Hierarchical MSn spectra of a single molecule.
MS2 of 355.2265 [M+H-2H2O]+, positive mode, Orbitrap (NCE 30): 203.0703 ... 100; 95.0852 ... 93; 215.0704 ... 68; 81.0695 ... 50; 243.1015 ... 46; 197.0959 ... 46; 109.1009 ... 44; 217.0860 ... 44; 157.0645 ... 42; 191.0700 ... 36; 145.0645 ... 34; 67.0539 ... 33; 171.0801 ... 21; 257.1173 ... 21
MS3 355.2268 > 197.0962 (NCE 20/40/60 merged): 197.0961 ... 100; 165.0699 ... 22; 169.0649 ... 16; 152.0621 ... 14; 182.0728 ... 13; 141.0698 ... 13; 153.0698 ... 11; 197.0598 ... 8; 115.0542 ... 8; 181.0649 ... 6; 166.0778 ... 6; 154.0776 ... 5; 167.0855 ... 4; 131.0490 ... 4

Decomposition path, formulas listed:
C23H31O3+ -(C9H18O2)-> C14H13O+
So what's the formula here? C23H34O5. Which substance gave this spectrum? Treprostinil. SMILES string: CCCCCC(O)CCC1C(O)CC2Cc3c(cccc3OCC(=O)O)CC21.
